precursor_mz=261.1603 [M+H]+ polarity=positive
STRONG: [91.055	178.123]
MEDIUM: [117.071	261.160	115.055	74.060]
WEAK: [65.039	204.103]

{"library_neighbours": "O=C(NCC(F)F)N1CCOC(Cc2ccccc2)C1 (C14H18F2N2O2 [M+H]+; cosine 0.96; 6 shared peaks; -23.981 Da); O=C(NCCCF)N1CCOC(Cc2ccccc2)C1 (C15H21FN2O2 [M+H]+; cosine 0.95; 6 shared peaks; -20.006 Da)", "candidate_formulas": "C8H20N8S (-0.5 ppm), C15H20N2O2 (+2.1 ppm), C12H21FN2O3 (-2.3 ppm), C14H25ClO2 (-4.9 ppm), C10H20F4N2O (+7.1 ppm); 8 CHNOPSFCl formulas within 10 ppm", "formula": "C15H20N2O2", "fragments": "178.123 C11H16NO+, 117.071 C9H9+, 91.055 C7H7+", "smiles": "c1cccc(CC2CN(C(=O)NCC=C)CCO2)c1", "instrument": "Bruker timsTOF Pro 2", "collision_energy": "20/40/60 eV combined", "ccs": "159.3"}
